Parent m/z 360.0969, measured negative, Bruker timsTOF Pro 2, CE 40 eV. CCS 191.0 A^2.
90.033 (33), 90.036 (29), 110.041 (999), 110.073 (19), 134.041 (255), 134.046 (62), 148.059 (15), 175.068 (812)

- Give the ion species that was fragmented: [M-H]-
- Formula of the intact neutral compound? C18H14F3N3O2
- Identify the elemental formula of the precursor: C18H13F3N3O2-
- Assign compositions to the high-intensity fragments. 175.068 C10H8FN2-; 110.041 C6H5FN-; 90.033 C6H4N-
- Best-matching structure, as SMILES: Cc1cc(C(=O)Nc2ccc(OC(F)F)cc2)nn1-c1cccc(F)c1
